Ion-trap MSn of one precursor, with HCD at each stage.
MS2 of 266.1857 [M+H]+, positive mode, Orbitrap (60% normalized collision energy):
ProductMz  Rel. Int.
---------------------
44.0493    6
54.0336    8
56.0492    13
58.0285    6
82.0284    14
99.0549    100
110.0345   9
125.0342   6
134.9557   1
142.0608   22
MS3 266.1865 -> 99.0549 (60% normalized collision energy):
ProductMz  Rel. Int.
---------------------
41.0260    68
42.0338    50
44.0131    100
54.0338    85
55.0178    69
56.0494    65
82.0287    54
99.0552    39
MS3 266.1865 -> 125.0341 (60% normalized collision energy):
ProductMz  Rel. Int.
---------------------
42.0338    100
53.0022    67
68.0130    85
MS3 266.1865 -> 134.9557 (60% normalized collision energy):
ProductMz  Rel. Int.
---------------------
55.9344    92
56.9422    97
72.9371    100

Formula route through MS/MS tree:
C14H24N3O2+ -(C10H17NO)-> C4H7N2O+
C14H24N3O2+ -(C9H19N)-> C5H5N2O2+
{"formula": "C14H23N3O2", "smiles": "CCC(NC(=O)c1cc(=O)[nH]n1C)C1CCCCC1"}
